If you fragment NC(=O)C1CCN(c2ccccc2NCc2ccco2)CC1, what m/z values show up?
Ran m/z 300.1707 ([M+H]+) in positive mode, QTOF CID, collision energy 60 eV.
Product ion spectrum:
- strong (over 30%): 81.034, 119.061, 133.076
- medium (5 to 30%): 86.060, 92.050, 107.062, 108.068, 130.065, 132.069, 147.092, 173.108
CCS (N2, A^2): 166.1
